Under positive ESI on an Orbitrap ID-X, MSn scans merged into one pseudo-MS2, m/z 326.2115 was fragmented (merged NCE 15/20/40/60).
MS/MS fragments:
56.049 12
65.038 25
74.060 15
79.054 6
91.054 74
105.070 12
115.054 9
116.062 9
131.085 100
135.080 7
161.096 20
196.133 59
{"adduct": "[M+H]+", "neutral_mass": "325.2042", "formula": "C21H27NO2", "fragments": "196.133 C11H18NO2+; 161.096 C11H13O+; 131.085 C10H11+; 91.054 C7H7+; 65.038 C5H5+", "groups": "alcohol; secondary amine; benzene ring", "smiles": "CCc1ccccc1OCC(O)CNC1CCCc2ccccc21"}
